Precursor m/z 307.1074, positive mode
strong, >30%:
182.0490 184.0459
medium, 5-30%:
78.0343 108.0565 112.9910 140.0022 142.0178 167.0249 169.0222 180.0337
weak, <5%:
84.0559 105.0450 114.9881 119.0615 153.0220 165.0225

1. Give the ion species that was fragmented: [M+H]+
2. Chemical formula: C13H15ClN6O
3. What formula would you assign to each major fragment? 182.0490 C8H9ClN3+; 180.0337 C8H7ClN3+; 153.0220 C7H6ClN2+; 142.0178 C5H5ClN3+; 140.0022 C5H3ClN3+; 112.9910 C4H2ClN2+; 108.0565 C5H6N3+; 78.0343 C5H4N+
4. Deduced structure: CC(=O)Nc1ccn(C2CCN(c3ncc(Cl)cn3)C2)n1
5. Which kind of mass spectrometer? Bruker timsTOF Pro 2
6. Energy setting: 40 eV
7. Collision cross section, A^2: 162.9
